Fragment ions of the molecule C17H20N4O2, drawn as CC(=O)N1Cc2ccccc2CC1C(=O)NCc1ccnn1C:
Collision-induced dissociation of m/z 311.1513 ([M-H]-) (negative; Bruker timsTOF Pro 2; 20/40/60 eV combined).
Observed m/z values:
81.0462 (6, C4H5N2-), 115.0554 (3, C9H7-), 130.0666 (5, C9H8N-), 132.0817 (6, C9H10N-), 200.0711 (4, C12H10NO2-), 269.1418 (100, C15H17N4O-), 311.1519 (20, C17H19N4O2-)
Ion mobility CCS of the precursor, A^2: 173.9
